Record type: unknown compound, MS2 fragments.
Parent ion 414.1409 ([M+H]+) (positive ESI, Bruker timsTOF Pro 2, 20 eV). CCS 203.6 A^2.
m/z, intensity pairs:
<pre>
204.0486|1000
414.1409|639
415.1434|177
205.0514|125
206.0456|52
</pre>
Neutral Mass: 413.1329
Precursor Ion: C22H25ClN3OS+
Formula: C22H24ClN3OS
Rdbe: 12
Groups: amide; aniline nitrogen; benzene ring; piperidine; thiazole; aryl chloride
Smiles: O=C(CCCc1nc2ccccc2s1)N1CCC(Nc2ccccc2Cl)CC1
